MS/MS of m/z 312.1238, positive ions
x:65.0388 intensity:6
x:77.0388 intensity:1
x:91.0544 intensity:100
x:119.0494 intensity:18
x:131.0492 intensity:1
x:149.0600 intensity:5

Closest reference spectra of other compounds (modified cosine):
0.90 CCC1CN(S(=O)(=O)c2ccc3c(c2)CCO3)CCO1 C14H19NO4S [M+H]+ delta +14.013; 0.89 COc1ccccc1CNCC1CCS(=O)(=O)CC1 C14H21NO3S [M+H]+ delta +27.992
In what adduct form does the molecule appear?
[M+H]+
Neutral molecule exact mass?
311.1158
Possible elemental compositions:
C18H17NO4 (+2.5 ppm), C13H18ClN5O2 (+5.2 ppm), C8H16ClF2N9 (-6.4 ppm), C10H19ClF5N3 (-7.2 ppm); 41 CHNOPSFCl formulas within 10 ppm
Empirical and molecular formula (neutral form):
C18H17NO4
Write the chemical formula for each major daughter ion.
149.0600 C9H9O2+, 119.0494 C8H7O+, 91.0544 C7H7+, 65.0388 C5H5+
What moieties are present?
amide; benzene ring
Identify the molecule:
N-[2-(1,3-dioxaindan-5-yl)ethyl]-2,3-dihydro-1-benzofuran-2-carboxamide
Resolved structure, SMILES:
O=C(NCCc1ccc2c(c1)OCO2)C1Cc2ccccc2O1
Which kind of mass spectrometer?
Bruker timsTOF Pro 2
Which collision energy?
60 eV
CCS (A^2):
169.2
